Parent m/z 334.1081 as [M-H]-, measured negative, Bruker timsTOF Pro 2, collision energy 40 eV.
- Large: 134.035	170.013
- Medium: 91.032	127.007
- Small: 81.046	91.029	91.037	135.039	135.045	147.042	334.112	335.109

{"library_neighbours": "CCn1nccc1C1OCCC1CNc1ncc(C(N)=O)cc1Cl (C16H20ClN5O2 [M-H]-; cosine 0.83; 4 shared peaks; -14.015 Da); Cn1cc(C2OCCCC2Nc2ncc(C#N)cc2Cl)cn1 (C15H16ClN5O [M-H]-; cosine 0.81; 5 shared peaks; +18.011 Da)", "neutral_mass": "335.1149", "formula": "C15H18ClN5O2", "fragments": "170.013 C6H5ClN3O-; 134.035 C6H4N3O-; 127.007 C5H4ClN2-; 91.029 C5H3N2-", "rdbe": "9", "smiles": "Cn1nccc1C1OCCC1CNc1ncc(C(N)=O)cc1Cl"}
